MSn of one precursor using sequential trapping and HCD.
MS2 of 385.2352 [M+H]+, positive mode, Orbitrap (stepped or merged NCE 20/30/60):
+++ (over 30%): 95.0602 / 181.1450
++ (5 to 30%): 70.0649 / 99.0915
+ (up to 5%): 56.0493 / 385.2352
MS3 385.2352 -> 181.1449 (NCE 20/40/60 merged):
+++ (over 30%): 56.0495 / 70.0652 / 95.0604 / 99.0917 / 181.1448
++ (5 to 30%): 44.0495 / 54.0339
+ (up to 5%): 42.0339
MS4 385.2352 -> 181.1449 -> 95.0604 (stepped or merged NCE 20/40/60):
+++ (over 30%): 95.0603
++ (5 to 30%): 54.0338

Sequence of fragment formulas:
C20H29N6O2+ -(C11H12N2O2)-> C9H17N4+ -(C4H10N2)-> C5H7N2+
Formula	C20H28N6O2
Smiles	CC(C)C(=O)Nc1ccc(NC(=O)N2CCN(Cc3nccn3C)CC2)cc1
